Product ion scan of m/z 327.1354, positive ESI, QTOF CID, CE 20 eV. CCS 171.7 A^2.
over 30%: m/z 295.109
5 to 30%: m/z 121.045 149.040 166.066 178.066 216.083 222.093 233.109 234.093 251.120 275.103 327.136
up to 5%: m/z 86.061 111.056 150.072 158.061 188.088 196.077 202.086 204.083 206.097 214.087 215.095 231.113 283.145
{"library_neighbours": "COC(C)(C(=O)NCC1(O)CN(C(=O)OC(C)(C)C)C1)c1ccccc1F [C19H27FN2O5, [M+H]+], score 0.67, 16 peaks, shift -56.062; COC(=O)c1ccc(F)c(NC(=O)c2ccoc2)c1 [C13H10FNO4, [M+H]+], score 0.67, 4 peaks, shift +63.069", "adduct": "[M+H]+", "neutral_mass": "326.1267", "formula": "C18H18N2O4", "fragments": "295.109 C17H15N2O3+, 251.120 C16H15N2O+, 233.109 C16H13N2+, 86.061 C4H8NO+", "smiles": "c1c(C)ccn(CC(=O)N2CCc3ccccc3C2C(=O)O)c1=O"}
